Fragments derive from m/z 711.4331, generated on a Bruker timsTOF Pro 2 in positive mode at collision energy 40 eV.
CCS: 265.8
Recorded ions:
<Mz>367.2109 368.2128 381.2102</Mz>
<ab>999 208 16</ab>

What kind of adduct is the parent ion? [2M+Na]+. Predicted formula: C19H28N4O2. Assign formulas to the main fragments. 367.2109 C19H28N4NaO2+.
